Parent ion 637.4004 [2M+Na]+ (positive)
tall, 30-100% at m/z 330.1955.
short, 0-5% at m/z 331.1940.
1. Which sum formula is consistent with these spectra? C17H26FN3O
2. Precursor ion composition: C34H52F2N6NaO2+
3. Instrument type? Bruker timsTOF Pro 2
4. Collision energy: 20 eV
5. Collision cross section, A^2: 253.6
